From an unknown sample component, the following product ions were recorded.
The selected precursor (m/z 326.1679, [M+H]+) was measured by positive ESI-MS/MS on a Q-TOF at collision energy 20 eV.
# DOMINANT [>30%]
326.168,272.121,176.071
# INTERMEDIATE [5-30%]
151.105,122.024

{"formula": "C16H21F2N3O2", "smiles": "O=C(c1ccc(OCC2CC2)nc1)N1CCN(CC(F)F)CC1", "name": "1-[6-(cyclopropylmethoxy)pyridine-3-carbonyl]-4-(2,2-difluoroethyl)piperazine"}
